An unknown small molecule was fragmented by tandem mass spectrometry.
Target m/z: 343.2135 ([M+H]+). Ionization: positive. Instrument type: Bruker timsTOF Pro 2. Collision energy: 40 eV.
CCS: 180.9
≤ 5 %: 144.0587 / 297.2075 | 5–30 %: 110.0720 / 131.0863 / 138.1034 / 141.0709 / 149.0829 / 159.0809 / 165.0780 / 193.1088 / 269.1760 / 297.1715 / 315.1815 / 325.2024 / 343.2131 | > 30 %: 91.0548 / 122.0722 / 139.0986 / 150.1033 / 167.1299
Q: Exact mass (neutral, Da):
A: 342.2056
Q: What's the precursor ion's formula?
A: C19H27N4O2+
Q: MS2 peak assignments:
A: 167.1299 C8H15N4+, 150.1033 C8H12N3+, 122.0722 C6H8N3+
Q: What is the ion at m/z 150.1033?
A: C8H12N3+
Q: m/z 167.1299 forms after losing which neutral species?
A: C11H12O2
Q: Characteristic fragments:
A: 91.0548 = benzyl/tropylium
Q: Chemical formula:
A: C19H26N4O2
Q: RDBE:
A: 9
Q: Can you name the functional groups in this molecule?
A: amide, alcohol, benzene ring
Q: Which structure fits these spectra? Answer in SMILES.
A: Cn1c(CNC(=O)C(C)(O)CCc2ccccc2)nnc1C1CCC1
